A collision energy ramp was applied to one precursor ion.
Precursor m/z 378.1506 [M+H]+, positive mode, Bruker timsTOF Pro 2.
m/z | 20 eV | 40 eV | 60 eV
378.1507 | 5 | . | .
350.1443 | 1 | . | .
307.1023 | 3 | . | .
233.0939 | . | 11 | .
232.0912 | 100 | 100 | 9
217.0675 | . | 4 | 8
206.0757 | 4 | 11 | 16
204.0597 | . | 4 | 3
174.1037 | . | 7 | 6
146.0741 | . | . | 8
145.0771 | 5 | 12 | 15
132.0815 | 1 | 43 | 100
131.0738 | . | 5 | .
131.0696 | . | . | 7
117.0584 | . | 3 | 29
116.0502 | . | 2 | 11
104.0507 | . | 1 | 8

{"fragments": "232.0912 C12H14N3S+; 206.0757 C10H12N3S+", "formula": "C19H19N7S", "smiles": "CCc1ccc(-c2nnc(SC(C)c3nnnn3-c3ccccc3)[nH]2)cc1"}
